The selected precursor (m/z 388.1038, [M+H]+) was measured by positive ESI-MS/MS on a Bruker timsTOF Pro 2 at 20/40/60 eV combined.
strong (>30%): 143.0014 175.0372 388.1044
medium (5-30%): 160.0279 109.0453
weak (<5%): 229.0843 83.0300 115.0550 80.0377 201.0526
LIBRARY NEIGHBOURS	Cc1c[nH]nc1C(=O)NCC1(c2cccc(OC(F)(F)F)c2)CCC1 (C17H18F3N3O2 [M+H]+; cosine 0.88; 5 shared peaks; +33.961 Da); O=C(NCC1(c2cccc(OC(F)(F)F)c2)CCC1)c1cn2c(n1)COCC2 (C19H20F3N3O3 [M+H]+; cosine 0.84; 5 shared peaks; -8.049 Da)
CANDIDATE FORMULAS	C14H20F3NO6S (+0.5 ppm), C17H17ClF3N3O2 (+1.0 ppm), C13H21F3N3O3PS (-7.3 ppm); 148 CHNOPSFCl formulas within 10 ppm
FORMULA	C17H17ClF3N3O2
FRAGMENTS	229.0843 C12H12F3O+, 175.0372 C8H6F3O+
SMILES	Cn1cc(Cl)c(C(=O)NCC2(c3cccc(OC(F)(F)F)c3)CCC2)n1
